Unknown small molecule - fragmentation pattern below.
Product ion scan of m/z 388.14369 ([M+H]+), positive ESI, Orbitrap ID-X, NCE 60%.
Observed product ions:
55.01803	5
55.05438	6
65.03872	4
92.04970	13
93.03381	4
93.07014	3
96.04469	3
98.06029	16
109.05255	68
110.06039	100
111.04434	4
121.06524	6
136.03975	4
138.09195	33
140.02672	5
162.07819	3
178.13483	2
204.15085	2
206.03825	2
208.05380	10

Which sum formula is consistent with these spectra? C20H22ClN3O3. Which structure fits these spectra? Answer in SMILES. C1(CNC(=O)Nc2ccccc2OCC)CC(=O)N(c2ccc(Cl)cc2)C1.
